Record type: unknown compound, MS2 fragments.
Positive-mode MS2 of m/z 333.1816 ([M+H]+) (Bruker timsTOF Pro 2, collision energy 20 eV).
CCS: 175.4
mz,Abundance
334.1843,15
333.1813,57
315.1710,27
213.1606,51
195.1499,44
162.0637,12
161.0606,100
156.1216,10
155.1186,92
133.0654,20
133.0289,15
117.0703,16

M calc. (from [M+H]+): 333.1816 - 1.0073 = 332.1743 Da
For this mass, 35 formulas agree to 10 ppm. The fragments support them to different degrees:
C11H24N8O2S +0.1 ppm, 62%
C15H25FN2O5 -1.3 ppm, 56%
C18H24N2O4 +2.2 ppm, 94%
C12H25N6O3P +5.3 ppm, 62%
C11H21FN8O3 +6.8 ppm, 62%
Of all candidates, C18H24N2O4 explains the product ions best (+2.2 ppm, RDBE 8).
Interpretation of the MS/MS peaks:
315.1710 C18H23N2O3+, loss of water (H2O)
161.0606 C10H9O2+, loss of C8H16N2O2
155.1186 C8H15N2O+, loss of C10H10O3
133.0654 C9H9O+, loss of C9H16N2O3
117.0703 C9H9+, loss of C9H16N2O4
Assign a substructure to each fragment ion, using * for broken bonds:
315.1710 *C1(CC(=O)NC)CCCN(C(=O)c2ccccc2OC2CC2)C1
161.0606 *C(=O)c1ccccc1OC1CC1
155.1186 *N1CCCC(*)(CC(=O)NC)C1
133.0654 *c1ccccc1OC1CC1
Verdict: c1(OC2CC2)ccccc1C(=O)N1CCCC(O)(CC(=O)NC)C1 (formula C18H24N2O4).
